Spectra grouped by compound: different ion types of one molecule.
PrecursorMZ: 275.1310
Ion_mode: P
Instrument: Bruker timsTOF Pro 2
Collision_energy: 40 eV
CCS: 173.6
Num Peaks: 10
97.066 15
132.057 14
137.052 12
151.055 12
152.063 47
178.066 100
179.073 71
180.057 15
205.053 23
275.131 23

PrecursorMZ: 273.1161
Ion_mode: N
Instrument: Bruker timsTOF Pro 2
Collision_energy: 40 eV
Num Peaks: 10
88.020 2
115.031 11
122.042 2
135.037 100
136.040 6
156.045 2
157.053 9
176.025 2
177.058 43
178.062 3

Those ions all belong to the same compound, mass 274.1237 from 275.1310 as [M+H]+, 274.1234 from 273.1161 as [M-H]-.
formula	C14H15FN4O
fragments	from the [M+H]+ precursor, 205.053 C9H6FN4O+, 179.073 C8H8FN4+, 97.066 C6H9O+
smiles	CC1(C)CC1C(=O)Nc1ccc(-n2cncn2)c(F)c1
